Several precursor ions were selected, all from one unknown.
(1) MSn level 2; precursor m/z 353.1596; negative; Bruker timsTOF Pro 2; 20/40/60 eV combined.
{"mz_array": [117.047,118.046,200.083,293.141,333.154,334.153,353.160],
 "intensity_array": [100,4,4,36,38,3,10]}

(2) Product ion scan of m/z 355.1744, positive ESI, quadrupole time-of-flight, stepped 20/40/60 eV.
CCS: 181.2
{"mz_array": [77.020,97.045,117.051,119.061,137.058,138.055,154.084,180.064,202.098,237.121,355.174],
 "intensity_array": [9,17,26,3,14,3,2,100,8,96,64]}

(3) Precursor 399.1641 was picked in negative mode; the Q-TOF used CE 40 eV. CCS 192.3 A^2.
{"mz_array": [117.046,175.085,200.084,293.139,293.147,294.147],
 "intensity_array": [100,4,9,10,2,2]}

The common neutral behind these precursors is 354.1669 from 353.1596 as [M-H]-, 354.1671 from 355.1744 as [M+H]+, 354.1659 from 399.1641 as [M+HCOO]-.
{"formula": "C17H21F3N4O", "fragments": "from the [M+H]+ precursor, 237.121 C10H16F3N2O+, 180.064 C7H9F3NO+, 137.058 C6H8F3+, 117.051 C6H7F2+, 97.045 C6H6F+", "smiles": "O=C(NCCCn1cnc2ccccc21)N1CCCC(C(F)(F)F)C1"}
